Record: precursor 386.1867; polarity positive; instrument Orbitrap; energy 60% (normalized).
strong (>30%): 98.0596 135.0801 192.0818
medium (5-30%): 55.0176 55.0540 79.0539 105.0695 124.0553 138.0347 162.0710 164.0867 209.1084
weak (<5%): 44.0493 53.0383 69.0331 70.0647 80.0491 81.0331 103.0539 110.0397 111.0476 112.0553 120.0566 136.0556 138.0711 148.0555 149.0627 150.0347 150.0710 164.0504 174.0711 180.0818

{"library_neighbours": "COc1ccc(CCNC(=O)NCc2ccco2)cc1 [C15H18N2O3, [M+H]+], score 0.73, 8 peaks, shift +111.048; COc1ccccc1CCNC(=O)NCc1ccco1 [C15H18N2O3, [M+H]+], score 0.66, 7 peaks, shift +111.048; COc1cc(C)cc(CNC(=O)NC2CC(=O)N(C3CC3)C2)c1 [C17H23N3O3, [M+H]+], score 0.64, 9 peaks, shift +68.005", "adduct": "[M+H]+", "candidate_formulas": "C9H24F5N9S (-0.3 ppm), C11H22F3N9O3 (-0.9 ppm), C21H24FN3O3 (-1.9 ppm), C15H30Cl2FN5O (-4.5 ppm); 39 CHNOPSFCl formulas within 5 ppm", "formula": "C21H24FN3O3", "fragments": "192.0818 C11H11FNO+, 135.0801 C9H11O+, 98.0596 C5H8NO+", "rdbe": "11", "smiles": "O(C)c1ccc(CCNC(=O)NCC2CC(=O)N(c3ccc(F)cc3)C2)cc1"}
